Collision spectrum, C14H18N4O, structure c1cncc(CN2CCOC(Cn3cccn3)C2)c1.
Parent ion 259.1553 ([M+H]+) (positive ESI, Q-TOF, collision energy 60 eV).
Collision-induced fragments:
65.039: 23
67.054: 7
69.045: 11
77.040: 3
78.034: 5
80.049: 18
81.044: 31
92.050: 100
93.057: 43
94.065: 42
95.061: 4
98.061: 13
106.066: 4
107.061: 25
112.075: 3
125.072: 30
CCS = 153.7
